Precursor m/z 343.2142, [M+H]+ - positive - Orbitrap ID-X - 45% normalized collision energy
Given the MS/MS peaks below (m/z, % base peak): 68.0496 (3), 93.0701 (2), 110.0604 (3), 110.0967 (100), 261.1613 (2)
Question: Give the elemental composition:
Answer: C19H26N4O2
Question: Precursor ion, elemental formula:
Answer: C19H27N4O2+
Question: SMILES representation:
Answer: Cc1cnn(C2CC3CCC(C2)N3C(=O)CCc2c(C)noc2C)c1
